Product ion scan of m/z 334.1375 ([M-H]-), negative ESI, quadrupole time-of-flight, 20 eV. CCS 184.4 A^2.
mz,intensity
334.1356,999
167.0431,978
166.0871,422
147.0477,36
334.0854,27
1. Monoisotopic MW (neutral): 335.1445
2. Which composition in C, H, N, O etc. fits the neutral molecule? C17H19F2N3O2
3. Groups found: amide; alcohol; pyridine; imidazole
4. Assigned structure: C1CC(O)(C2(CNC(=O)c3c(C(F)F)nc4ccccn34)CC2)C1
